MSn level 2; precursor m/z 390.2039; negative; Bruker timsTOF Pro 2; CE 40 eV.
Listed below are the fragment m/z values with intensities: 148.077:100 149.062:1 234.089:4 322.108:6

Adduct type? [M+HCOO]-
What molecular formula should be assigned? C19H27N3O3
Assign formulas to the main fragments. 234.089 C11H12N3O3-, 148.077 C9H10NO-
Inferred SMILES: O=C(NCCC(=O)N1CCCCCC1)NC1CCOc2ccccc21
